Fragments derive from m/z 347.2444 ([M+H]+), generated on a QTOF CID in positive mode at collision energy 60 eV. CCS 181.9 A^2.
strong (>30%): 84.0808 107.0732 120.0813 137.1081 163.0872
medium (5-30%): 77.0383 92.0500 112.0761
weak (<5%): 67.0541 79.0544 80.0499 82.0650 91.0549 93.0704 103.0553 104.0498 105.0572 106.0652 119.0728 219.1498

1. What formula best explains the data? C19H30N4O2
2. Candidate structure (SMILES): Cc1ccc(CCNC(=O)C2CCCN(C(=O)NCC(C)C)C2)cn1
